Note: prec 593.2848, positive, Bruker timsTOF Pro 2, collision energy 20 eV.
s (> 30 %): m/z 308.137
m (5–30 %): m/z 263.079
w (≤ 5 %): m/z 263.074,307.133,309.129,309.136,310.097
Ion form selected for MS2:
[2M+Na]+
Which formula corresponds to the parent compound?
C16H19N3O2
Annotated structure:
CCNC(=O)Nc1cccn(Cc2ccc(C)cc2)c1=O
